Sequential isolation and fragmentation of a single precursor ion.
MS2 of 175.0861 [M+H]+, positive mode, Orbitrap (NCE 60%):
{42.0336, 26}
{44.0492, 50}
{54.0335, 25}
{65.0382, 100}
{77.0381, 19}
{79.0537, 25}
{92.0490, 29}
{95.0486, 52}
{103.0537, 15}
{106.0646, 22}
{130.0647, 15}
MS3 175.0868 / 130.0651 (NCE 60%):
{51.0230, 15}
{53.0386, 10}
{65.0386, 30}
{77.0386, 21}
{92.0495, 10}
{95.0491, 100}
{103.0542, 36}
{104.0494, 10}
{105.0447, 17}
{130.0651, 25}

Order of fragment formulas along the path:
C10H11N2O+, minus CH3NO gives C9H8N+
FORMULA: C10H10N2O
CLASS: Azolines / Pyrazolines
NAME: edaravone
SMILES: c1cccc(N2N=C(C)CC2=O)c1
REPORTED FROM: Homo sapiens
